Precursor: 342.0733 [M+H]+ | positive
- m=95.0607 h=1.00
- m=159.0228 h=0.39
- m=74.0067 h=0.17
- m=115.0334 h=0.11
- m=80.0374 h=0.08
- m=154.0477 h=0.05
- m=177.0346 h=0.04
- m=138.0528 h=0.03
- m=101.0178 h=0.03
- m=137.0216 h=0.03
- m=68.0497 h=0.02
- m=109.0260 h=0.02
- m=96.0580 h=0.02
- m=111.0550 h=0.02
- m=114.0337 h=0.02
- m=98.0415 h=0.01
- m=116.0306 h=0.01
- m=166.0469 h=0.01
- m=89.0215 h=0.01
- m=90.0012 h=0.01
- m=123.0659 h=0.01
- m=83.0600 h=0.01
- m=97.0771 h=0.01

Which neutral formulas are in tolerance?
C11H14F3N3O4S (+0.9 ppm), C13H15N3O6S (-6.3 ppm), C16H14ClF2NO3 (+8.8 ppm), C15H14F2NO4P (+9.3 ppm); 96 CHNOPSFCl formulas within 10 ppm
Formula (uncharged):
C11H14F3N3O4S
Proposed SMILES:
Cc1nc(S(=O)(=O)N2CC(C(=O)O)C(C(F)(F)F)C2)cn1C
Instrument:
Bruker timsTOF Pro 2
Which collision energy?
60 eV
Collision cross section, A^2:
167.7
